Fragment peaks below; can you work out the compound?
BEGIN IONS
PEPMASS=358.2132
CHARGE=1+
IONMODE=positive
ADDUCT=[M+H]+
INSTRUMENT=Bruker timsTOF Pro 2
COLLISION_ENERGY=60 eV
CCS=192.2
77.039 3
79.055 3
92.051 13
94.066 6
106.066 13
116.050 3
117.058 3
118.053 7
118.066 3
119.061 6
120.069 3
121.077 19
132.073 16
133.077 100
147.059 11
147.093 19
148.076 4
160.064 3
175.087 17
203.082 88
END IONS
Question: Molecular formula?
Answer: C20H27N3O3
Question: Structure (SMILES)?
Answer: c1c(C(=O)N2CCCC(OCC3CC3)C2)ccc2c1NC(=O)CCN2C
